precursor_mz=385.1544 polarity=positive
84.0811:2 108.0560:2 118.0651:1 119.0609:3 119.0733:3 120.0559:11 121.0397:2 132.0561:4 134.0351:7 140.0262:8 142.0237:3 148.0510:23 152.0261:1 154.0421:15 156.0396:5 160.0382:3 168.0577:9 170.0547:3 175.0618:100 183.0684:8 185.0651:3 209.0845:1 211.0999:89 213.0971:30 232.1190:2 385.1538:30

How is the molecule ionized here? [M+H]+
Formulas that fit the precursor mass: C16H30ClFN2OS2 (-0.2 ppm), C19H21ClN6O (+1.5 ppm), C11H22ClF5N6O (+1.9 ppm), C23H25ClO3 (-5.5 ppm), C9H24F4N8S2 (-7.9 ppm); 116 CHNOPSFCl formulas within 10 ppm
Candidate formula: C19H21ClN6O
Peak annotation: 211.0999 C11H16ClN2+, 175.0618 C8H7N4O+, 154.0421 C8H9ClN+, 148.0510 C7H6N3O+, 120.0559 C6H6N3+
Which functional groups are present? amide, aniline nitrogen, benzene ring, pyrazole, aryl chloride
Candidate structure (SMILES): Cn1cc(-c2n[nH]cc2C(=O)N2CCCN(c3ccccc3Cl)CC2)cn1
Instrument: Bruker timsTOF Pro 2
Energy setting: 20/40/60 eV combined
CCS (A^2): 183.8
